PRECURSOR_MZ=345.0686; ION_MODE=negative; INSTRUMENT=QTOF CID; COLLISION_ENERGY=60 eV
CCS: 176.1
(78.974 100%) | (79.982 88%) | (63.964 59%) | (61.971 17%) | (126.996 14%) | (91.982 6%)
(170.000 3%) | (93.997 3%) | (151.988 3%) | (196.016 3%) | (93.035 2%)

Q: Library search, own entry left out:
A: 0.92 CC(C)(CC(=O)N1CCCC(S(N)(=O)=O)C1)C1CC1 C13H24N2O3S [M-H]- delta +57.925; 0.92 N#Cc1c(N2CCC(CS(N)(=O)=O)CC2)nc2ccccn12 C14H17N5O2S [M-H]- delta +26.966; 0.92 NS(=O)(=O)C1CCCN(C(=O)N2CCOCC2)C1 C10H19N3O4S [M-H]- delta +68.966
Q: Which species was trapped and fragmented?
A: [M-H]-
Q: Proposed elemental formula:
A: C14H19ClN2O4S
Q: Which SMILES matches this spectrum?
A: COc1ccc(Cl)cc1C(=O)N1CCCC(CS(N)(=O)=O)C1
Q: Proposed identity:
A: [1-(5-chloro-2-methoxybenzoyl)piperidin-3-yl]methanesulfonamide
